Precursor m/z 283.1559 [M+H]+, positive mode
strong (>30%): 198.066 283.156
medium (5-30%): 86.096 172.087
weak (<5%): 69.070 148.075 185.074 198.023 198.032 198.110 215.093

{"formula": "C16H18N4O", "smiles": "CC1(NC(=O)Nc2cnc(-c3ccccc3)nc2)CCC1", "instrument": "Orbitrap ID-X", "collision_energy": "20% (normalized)"}
